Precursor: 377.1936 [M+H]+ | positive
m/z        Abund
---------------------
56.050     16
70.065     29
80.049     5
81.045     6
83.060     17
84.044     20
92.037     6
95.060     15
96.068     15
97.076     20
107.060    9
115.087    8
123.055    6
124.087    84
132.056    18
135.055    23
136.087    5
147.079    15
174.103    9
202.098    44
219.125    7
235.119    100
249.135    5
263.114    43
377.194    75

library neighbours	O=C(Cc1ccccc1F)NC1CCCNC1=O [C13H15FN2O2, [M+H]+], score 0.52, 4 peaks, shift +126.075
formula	C17H24N6O4
fragments	235.119 C11H15N4O2+; 202.098 C11H12N3O+; 124.087 C6H10N3+
diagnostic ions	70.065 = pyrrolinium (proline/pyrrolidine immonium)
rdbe	9
smiles	Cn1cncc1CC(NC(=O)C1CCC(=O)N1)C(=O)N1CCCC1C(N)=O
instrument	Orbitrap ID-X, MSn scans merged into one pseudo-MS2
collision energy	merged NCE 20/40/45/60
